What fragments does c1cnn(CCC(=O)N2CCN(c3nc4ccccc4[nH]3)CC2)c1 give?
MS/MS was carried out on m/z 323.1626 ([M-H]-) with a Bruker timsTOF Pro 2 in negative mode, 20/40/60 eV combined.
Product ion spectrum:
Big peaks [> 30 %]: 158.0724 255.1257 323.1629 | Mid-size peaks [5–30 %]: 117.0455 132.0569 201.1147 | Small peaks [≤ 5 %]: 138.0673
CCS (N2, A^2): 192.2
